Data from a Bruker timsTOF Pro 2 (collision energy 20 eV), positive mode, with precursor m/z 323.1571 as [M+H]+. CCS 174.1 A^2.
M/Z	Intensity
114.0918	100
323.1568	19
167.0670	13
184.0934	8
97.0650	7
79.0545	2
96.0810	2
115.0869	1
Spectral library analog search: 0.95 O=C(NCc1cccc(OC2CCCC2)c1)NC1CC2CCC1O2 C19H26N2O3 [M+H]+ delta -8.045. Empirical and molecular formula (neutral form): C17H20F2N2O2. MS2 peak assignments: 184.0934 C10H12F2N+; 167.0670 C10H9F2+; 114.0918 C6H12NO+. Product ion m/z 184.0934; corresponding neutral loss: C7H9NO2. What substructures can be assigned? urea, benzene ring, aryl fluoride. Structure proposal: O=C(NC1CC2CCC1O2)NC(c1cc(F)ccc1F)C1CC1. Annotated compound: 1-[cyclopropyl(2,5-difluorophenyl)methyl]-3-{7-oxabicyclo[2.2.1]heptan-2-yl}urea.
